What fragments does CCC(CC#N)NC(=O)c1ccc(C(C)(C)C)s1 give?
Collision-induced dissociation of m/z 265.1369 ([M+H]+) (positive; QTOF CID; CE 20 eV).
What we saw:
82.0661 | 7 C5H8N+; 100.0762 | 8 C5H10NO+; 128.0170 | 2 C5H6NOS+; 166.0691 | 6 C9H12NS+; 167.0531 | 100 C9H11OS+; 184.0797 | 61 C9H14NOS+; 209.0752 | 2 C10H13N2OS+; 224.1111 | 8 C12H18NOS+; 265.1374 | 33 C14H21N2OS+
